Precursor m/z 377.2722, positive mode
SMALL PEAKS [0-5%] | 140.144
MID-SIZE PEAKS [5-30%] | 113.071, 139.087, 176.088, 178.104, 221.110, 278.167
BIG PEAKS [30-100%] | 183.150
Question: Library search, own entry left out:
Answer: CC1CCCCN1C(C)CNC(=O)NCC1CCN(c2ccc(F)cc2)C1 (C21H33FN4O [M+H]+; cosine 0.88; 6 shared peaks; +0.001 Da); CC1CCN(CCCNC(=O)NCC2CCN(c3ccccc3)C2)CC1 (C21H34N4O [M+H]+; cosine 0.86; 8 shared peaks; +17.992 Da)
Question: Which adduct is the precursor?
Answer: [M+H]+
Question: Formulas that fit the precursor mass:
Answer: C23H37ClN2 (+1.1 ppm), C21H33FN4O (+2.9 ppm), C18H37FN4OS (-6.1 ppm), C20H37FO5 (+6.4 ppm); 21 CHNOPSFCl formulas within 10 ppm
Question: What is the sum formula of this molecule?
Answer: C21H33FN4O
Question: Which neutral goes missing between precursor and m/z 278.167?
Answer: C6H13N
Question: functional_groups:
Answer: tertiary amine, aniline nitrogen, urea, benzene ring, piperidine, pyrrolidine, aryl fluoride
Question: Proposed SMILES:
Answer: CC1CCCCN1CCCNC(=O)NCC1CCN(c2ccc(F)cc2)C1
Question: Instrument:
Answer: Bruker timsTOF Pro 2
Question: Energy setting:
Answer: 40 eV
Question: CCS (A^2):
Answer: 187.1
